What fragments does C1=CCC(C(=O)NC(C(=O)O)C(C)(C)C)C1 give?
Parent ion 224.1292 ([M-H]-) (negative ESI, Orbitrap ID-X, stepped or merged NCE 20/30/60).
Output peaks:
224.128; 100 C12H18NO3-
180.139; 11 C11H18NO-
178.123; 3 C11H16NO-
130.087; 36 C6H12NO2-
65.039; 8 C5H5-
